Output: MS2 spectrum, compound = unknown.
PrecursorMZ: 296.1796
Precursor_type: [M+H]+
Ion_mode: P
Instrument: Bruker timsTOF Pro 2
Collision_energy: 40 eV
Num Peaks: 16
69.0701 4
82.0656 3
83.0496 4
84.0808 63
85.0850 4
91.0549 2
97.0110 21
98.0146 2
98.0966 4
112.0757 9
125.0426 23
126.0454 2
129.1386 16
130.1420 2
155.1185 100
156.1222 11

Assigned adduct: [M+H]+. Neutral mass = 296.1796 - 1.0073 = 295.1723 Da.
Of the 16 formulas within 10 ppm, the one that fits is C15H25N3OS (+1.7 ppm, RDBE 5).
Fragment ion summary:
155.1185 C8H15N2O+, loss of C7H11NS
129.1386 C7H17N2+, loss of C8H9NOS
125.0426 C7H9S+, loss of C8H17N3O
112.0757 C6H10NO+, loss of C9H16N2S
98.0966 C6H12N+, loss of C9H14N2OS
97.0110 C5H5S+, loss of C10H21N3O
84.0808 C5H10N+, loss of C10H16N2OS
83.0496 C5H7O+, loss of C10H19N3S
69.0701 C5H9+, loss of C10H17N3OS
The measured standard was 3-[(dimethylamino)methyl]-N-[2-(thiophen-2-yl)propyl]pyrrolidine-1-carboxamide (C15H25N3OS), SMILES CC(CNC(=O)N1CCC(CN(C)C)C1)c1cccs1.
